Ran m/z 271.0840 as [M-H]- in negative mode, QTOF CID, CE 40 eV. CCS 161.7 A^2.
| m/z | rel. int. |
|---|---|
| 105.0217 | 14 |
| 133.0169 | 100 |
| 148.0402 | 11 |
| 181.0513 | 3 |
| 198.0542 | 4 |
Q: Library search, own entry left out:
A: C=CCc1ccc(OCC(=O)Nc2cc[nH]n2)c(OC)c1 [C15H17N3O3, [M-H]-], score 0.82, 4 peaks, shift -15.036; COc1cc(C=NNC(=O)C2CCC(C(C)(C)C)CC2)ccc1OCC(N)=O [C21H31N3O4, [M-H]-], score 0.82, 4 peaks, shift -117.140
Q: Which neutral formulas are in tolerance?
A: C13H12N4O3 (+1.2 ppm), C9H17FO8 (+2.0 ppm), C8H15F3N4OS (-2.2 ppm), C8H21ClN4S2 (+6.1 ppm), C13H15ClF2N2 (+7.7 ppm); 29 CHNOPSFCl formulas within 10 ppm
Q: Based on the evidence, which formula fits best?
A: C13H12N4O3
Q: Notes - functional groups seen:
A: amide, methoxy, nitrile, benzene ring, pyrazole
Q: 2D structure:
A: COc1cc(C#N)ccc1OCC(=O)Nc1cc[nH]n1
